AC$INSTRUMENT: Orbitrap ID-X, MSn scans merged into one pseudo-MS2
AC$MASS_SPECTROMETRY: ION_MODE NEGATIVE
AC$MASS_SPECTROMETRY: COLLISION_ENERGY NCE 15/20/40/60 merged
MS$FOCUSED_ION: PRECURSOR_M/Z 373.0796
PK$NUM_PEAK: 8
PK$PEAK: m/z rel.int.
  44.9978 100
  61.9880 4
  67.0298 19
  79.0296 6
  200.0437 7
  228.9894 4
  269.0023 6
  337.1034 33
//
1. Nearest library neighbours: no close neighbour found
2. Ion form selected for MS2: [M+Cl]-
3. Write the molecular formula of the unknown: C14H13F3N6O
4. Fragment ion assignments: 337.1034 C14H12F3N6O-; 200.0437 C8H5F3N3-; 79.0296 C4H3N2-; 67.0298 C3H3N2-
5. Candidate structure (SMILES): Cn1nc(C(F)(F)F)c2cc(C(=O)NCCn3cccn3)cnc21
